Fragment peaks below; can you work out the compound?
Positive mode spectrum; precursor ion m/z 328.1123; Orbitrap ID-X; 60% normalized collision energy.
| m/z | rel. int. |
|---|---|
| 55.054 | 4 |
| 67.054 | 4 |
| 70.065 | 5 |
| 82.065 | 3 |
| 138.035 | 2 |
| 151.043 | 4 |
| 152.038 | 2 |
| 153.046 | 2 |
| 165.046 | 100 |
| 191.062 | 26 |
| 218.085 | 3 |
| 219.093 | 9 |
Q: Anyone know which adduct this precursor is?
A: [M+H]+
Q: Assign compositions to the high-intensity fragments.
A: 219.093 C12H12FN2O+, 191.062 C10H8FN2O+, 165.046 C8H6FN2O+, 70.065 C4H8N+, 67.054 C5H7+, 55.054 C4H7+
Q: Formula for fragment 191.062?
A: C10H8FN2O+
Q: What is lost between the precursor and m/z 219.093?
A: C2H7NO2S
Q: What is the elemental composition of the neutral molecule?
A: C14H18FN3O3S
Q: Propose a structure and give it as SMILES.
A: CN(C1CCN(c2nc3ccc(F)cc3o2)CC1)S(C)(=O)=O
